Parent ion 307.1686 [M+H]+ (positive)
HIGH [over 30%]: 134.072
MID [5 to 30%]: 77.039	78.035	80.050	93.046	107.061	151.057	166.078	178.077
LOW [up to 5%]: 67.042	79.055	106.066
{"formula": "C14H19FN6O", "fragments": "178.077 C9H9FN3+, 166.078 C8H9FN3+, 134.072 C7H8N3+", "groups": "methoxy, pyrimidine, aryl fluoride", "smiles": "CCc1ncnc(NC2CCc3nc(COC)nn3C2)c1F", "instrument": "Bruker timsTOF Pro 2", "collision_energy": "60 eV", "ccs": "177.0"}
